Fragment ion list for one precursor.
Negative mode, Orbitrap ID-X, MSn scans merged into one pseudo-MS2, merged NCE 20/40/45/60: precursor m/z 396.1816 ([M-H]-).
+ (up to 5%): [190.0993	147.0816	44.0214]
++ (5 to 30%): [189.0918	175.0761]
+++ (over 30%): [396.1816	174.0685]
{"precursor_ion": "C23H26NO5-", "fragments": "189.0918 C12H13O2-; 175.0761 C11H11O2-; 174.0685 C11H10O2-", "formula": "C23H27NO5", "rdbe": "11", "smiles": "CCOC(=O)c1ccc(NC(=O)C2(c3ccc(OC)c(OC)c3)CCCC2)cc1"}
